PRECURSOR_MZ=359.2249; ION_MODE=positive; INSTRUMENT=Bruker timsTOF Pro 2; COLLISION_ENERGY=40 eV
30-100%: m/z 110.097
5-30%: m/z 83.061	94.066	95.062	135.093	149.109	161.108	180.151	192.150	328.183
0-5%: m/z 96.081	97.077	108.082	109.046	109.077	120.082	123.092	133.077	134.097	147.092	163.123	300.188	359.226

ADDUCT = [M+H]+
FORMULA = C20H27FN4O
FRAGMENTS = 328.183 C19H23FN3O+, 110.097 C7H12N+, 83.061 C4H7N2+
DIAGNOSTIC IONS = 109.046 = fluorobenzyl
SMILES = C1(CN(C)C(=O)Cc2cccc(F)c2)CCCN(C)C1c1cncn1C
NAME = 2-(3-fluorophenyl)-N-methyl-N-{[(2R,3S)-1-methyl-2-(1-methyl-1H-imidazol-5-yl)piperidin-3-yl]methyl}acetamide
